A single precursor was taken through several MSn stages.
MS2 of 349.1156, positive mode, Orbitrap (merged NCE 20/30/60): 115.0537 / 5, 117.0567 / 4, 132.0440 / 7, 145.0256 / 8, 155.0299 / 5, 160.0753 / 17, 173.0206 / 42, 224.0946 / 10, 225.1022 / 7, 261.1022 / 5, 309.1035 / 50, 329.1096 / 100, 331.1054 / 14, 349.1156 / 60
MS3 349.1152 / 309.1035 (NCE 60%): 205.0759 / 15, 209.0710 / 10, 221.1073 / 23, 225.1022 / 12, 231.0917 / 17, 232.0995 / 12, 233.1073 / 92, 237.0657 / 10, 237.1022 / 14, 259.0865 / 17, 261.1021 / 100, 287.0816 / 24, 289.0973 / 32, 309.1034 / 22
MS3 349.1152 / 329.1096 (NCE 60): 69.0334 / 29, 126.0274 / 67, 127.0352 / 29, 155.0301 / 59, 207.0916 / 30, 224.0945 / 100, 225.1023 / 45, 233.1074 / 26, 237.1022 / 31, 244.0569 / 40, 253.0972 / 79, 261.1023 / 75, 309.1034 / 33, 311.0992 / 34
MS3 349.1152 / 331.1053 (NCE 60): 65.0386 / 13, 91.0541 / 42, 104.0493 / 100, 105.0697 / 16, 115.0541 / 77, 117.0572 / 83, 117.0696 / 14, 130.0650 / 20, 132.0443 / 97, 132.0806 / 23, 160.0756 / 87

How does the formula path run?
C18H16F3N2O2+, minus F2H2 gives C18H14FN2O2+
C18H16F3N2O2+, minus FH gives C18H15F2N2O2+
C18H16F3N2O2+, minus H2O gives C18H14F3N2O+
How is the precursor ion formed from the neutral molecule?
[M+H]+
What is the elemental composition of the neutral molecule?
C18H15F3N2O2
Structure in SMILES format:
O=C(Nc1cccc(N2CCCC2=O)c1)c1ccc(C(F)(F)F)cc1
